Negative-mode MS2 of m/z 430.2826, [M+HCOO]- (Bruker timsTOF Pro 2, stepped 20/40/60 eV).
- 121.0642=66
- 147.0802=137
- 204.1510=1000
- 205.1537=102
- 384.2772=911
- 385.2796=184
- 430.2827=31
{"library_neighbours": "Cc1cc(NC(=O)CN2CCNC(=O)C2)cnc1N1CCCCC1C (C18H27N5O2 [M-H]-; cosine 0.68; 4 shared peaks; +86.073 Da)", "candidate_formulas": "C22H35N5O (+0.6 ppm), C21H40ClN3O (-4.1 ppm), C16H37F2N5O3 (-5.3 ppm); 12 CHNOPSFCl formulas within 10 ppm", "formula": "C22H35N5O", "fragments": "384.2772 C22H34N5O-, 204.1510 C12H18N3-", "groups": "tertiary amine, urea, pyridine, piperidine", "smiles": "Cc1cc(NC(=O)NC2CCN(C3CCC3)CC2)cnc1N1CCCCC1C", "name": "1-(1-cyclobutylpiperidin-4-yl)-3-[5-methyl-6-(2-methylpiperidin-1-yl)pyridin-3-yl]urea"}
